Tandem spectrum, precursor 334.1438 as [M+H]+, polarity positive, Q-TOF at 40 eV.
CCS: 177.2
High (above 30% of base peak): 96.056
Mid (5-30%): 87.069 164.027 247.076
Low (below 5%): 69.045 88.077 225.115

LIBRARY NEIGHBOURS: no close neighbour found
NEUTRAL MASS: 333.1356
FORMULA: C16H20ClN5O
PRECURSOR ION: C16H21ClN5O+
SMILES: CN(C)C(=O)CC1CN(Cc2cnn(C)n2)c2ccc(Cl)cc21
